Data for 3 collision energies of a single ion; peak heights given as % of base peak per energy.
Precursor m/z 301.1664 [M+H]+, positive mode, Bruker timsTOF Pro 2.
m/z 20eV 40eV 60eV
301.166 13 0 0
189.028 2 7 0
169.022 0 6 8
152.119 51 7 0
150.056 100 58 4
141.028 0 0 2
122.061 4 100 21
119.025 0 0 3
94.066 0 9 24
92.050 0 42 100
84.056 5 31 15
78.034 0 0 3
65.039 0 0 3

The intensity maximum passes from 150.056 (C8H8NO2+) at low energy to 92.050 (C6H6N+) at high energy.
fragments	152.119 C8H14N3+; 150.056 C8H8NO2+; 122.061 C7H8NO+; 94.066 C6H8N+; 92.050 C6H6N+; 84.056 C3H6N3+
formula	C16H20N4O2
smiles	Cc1cccn(CC(=O)Nc2ccnn2C2CCCC2)c1=O
